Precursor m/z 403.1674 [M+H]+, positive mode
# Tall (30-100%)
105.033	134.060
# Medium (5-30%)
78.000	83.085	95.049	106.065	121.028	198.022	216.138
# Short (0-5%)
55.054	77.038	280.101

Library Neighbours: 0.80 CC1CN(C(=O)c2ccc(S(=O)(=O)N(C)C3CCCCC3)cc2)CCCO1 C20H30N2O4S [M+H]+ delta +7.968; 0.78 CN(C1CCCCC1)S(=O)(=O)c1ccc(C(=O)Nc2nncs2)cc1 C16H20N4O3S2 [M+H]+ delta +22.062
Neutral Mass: 402.1613
Formula: C21H26N2O4S
Diagnostic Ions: 105.033 = benzoyl; 77.038 = phenyl
Groups: amide, methoxy, sulfonamide, benzene ring
Name: 4-[cyclohexyl(methyl)sulfamoyl]-N-(2-methoxyphenyl)benzamide
Smiles: COc1ccccc1NC(=O)c1ccc(S(=O)(=O)N(C)C2CCCCC2)cc1
Instrument: Orbitrap ID-X
Collision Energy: NCE 60
